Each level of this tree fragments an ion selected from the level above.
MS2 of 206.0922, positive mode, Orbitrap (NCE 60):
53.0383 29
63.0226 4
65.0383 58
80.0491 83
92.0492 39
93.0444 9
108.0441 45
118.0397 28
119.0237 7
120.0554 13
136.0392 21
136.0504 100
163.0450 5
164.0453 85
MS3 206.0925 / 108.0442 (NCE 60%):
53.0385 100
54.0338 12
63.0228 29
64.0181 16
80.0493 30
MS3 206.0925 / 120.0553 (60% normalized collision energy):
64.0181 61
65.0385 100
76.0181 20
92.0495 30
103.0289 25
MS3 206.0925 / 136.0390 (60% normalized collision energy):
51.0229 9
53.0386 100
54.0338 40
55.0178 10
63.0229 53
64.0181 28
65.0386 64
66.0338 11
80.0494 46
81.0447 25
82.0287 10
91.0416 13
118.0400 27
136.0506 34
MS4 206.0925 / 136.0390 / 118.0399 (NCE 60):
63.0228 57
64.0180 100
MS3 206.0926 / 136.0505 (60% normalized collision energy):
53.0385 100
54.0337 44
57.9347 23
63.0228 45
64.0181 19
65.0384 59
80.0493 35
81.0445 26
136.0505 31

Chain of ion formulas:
C10H12N3O2+, minus C4H6O2 gives C6H6N3+
C10H12N3O2+, minus C4H6O gives C6H6N3O+
Adduct: [M+H]+
Formula: C10H11N3O2
Name: 1-isopropyl-1H-pyrazolo[3,4-b]pyridine-5-carboxylic acid
Smiles: CC(C)n1ncc2cc(C(=O)O)cnc21
